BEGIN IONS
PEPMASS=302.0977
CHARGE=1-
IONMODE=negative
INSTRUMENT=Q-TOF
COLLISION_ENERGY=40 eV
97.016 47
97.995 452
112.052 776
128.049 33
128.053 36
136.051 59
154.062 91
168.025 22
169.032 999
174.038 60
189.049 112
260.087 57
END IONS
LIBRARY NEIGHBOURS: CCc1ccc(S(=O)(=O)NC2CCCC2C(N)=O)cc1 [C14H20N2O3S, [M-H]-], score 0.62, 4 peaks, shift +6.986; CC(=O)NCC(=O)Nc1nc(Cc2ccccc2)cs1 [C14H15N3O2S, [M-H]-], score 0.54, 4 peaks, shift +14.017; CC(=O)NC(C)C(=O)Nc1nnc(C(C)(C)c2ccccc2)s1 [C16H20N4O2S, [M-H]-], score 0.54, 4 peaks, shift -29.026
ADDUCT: [M-H]-
NEUTRAL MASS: 303.1041
FORMULA: C15H17N3O2S
FRAGMENTS: 260.087 C13H14N3OS-; 189.049 C10H9N2S-; 174.038 C10H8NS-; 97.995 C3H2N2S-; 97.016 C4H3NO2-
SMILES: c1cccc(Cc2csc(NC(=O)CN(C)C(C)=O)n2)c1
